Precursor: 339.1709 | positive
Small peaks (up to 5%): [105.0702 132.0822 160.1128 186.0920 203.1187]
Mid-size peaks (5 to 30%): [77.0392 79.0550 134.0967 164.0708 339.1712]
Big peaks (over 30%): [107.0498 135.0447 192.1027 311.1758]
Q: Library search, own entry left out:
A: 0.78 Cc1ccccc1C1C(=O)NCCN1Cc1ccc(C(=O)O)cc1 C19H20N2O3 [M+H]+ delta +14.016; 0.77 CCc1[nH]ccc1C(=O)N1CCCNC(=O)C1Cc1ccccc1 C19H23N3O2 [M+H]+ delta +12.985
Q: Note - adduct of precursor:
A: [M+H]+
Q: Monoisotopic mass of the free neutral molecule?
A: 338.1630
Q: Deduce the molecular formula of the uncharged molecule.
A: C20H22N2O3
Q: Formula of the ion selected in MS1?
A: C20H23N2O3+
Q: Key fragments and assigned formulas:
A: 311.1758 C19H23N2O2+; 192.1027 C11H14NO2+; 135.0447 C8H7O2+; 107.0498 C7H7O+; 77.0392 C6H5+
Q: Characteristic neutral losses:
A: CO (carbon monoxide) to 311.1758
Q: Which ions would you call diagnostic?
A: 77.0392 = phenyl
Q: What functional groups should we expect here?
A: amide, lactam, benzene ring, furan
Q: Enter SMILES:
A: C1(Cc2ccccc2)C(=O)NCCCN1C(=O)c1ccoc1C1CC1
Q: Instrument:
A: Bruker timsTOF Pro 2
Q: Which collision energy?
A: stepped 20/40/60 eV
Q: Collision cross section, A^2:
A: 175.3
